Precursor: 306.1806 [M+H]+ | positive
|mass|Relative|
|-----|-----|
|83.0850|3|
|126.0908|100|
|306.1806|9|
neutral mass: 305.1739
formula: C16H23N3O3
fragments: 126.0908 C7H12NO+, 83.0850 C6H11+
smiles: CC1CCN(C(=O)N2CCN(C(=O)c3ccco3)CC2)CC1
instrument: Orbitrap ID-X
collision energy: NCE 20
